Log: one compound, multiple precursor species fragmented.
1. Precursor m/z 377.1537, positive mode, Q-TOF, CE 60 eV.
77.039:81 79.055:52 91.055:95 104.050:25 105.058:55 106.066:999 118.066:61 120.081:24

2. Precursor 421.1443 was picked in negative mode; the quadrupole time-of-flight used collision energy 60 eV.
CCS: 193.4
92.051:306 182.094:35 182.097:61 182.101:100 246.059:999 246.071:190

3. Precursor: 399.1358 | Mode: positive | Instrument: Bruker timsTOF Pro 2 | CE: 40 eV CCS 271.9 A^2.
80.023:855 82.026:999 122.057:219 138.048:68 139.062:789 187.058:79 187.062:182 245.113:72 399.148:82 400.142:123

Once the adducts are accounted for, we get 376.1464 from 377.1537 as [M+H]+; 376.1461 from 421.1443 as [M+HCOO]-; 376.1466 from 399.1358 as [M+Na]+.
- What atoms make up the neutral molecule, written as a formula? C19H24N2O4S
- Main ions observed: from the [M+HCOO]- precursor, 246.059 C13H12NO2S-; 92.051 C6H6N-
- SMILES: Cc1ccc(S(=O)(=O)N(CCC(=O)NCC(C)O)c2ccccc2)cc1
